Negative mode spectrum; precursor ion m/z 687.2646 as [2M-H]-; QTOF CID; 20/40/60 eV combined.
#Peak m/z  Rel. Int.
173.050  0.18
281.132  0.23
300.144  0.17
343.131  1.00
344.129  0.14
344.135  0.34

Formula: C18H20N2O5
